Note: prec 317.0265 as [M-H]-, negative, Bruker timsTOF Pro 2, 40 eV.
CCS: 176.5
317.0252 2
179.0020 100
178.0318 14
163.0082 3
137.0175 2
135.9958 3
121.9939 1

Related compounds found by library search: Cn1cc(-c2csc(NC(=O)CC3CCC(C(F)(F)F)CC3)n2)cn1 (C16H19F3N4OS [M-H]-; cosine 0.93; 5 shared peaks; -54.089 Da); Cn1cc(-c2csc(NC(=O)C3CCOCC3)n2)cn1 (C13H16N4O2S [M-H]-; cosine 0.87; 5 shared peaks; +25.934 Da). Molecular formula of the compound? C14H11ClN4OS. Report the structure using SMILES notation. Cn1cc(-c2csc(NC(=O)c3cccc(Cl)c3)n2)cn1.
